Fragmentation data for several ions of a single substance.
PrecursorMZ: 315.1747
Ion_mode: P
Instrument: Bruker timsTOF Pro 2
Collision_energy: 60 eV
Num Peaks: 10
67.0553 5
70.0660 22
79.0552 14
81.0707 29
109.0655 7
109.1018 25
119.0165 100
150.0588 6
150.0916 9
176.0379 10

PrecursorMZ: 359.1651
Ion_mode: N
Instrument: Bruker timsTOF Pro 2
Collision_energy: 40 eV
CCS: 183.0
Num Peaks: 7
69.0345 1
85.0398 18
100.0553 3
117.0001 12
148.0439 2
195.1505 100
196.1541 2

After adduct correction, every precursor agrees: 314.1674 from 315.1747 as [M+H]+; 314.1669 from 359.1651 as [M+HCOO]-.
Question: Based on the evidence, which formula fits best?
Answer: C15H26N2O3S
Question: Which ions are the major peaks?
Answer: from the [M+HCOO]- precursor, 195.1505 C11H19N2O-, 117.0001 C4H5O2S-, 85.0398 C3H5N2O-
Question: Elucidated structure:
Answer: CN(C(=O)NCC(C)(C)C1=CCCC1)C1CCS(=O)(=O)C1
Question: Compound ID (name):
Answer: 1-[2-(cyclopent-1-en-1-yl)-2-methylpropyl]-3-(1,1-dioxo-1lambda6-thiolan-3-yl)-3-methylurea
